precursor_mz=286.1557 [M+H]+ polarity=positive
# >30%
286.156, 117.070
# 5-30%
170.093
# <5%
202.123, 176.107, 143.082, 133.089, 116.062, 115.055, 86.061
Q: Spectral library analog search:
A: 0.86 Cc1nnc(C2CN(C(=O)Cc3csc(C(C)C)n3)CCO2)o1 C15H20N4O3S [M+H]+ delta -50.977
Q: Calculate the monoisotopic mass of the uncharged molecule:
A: 285.1477
Q: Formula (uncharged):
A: C16H19N3O2
Q: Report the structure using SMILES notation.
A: c1ccc2c(c1)CC(NC1COCC1Oc1cn[nH]c1)C2
Q: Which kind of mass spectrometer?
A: Bruker timsTOF Pro 2
Q: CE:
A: 20 eV
Q: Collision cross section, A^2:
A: 167.2
